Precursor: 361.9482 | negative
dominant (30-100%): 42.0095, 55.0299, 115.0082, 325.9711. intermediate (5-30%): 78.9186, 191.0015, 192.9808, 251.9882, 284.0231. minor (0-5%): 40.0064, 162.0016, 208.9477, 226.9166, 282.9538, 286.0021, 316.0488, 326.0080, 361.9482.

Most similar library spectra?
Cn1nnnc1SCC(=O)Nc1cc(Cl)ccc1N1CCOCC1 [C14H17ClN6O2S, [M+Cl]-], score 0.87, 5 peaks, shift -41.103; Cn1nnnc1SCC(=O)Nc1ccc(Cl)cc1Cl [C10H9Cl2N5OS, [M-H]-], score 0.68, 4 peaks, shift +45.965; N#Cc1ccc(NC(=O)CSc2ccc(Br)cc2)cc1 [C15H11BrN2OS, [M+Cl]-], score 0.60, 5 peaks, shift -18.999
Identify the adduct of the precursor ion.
[M+Cl]-
Anyone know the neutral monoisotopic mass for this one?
326.9789
Predicted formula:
C10H10BrN5OS
Major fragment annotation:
325.9711 C10H9BrN5OS-; 115.0082 C2H3N4S-; 78.9186 Br-
What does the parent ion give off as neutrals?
ClH (hydrogen chloride) to 325.9711
Diagnostic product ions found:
78.9186 = bromide
Can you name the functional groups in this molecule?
amide; thioether; benzene ring; aryl bromide
Assigned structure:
Cn1nnnc1SCC(=O)Nc1cccc(Br)c1
Which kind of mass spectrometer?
Orbitrap ID-X, MSn scans merged into one pseudo-MS2
CE:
NCE 15/20/40/60 merged
